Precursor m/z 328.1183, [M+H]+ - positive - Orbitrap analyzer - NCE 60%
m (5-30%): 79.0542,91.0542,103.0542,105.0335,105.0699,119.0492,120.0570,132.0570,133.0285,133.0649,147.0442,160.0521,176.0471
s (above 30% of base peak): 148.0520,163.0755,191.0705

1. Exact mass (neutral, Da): 327.1107
2. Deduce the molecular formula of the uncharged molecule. C18H17NO5
3. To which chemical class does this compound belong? Cinnamic acid amides
4. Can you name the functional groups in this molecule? carboxylic acid; amide; methoxy; benzene ring
5. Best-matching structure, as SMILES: COc1ccc(C=CC(=O)Nc2ccccc2C(=O)O)cc1OC
6. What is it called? tranilast
